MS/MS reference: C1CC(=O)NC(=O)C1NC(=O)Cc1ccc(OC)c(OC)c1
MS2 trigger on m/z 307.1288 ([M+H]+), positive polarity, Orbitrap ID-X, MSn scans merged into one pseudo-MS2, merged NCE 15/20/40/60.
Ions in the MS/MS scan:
	56.0494(11)
	77.0385(5)
	78.0463(7)
	79.0541(9)
	84.0443(52)
	89.0385(5)
	90.0463(6)
	91.0541(6)
	95.0490(6)
	105.0334(12)
	107.0490(33)
	108.0568(7)
	129.0658(33)
	135.0439(8)
	148.0868(6)
	151.0753(100)
	196.0968(11)
	262.1073(6)
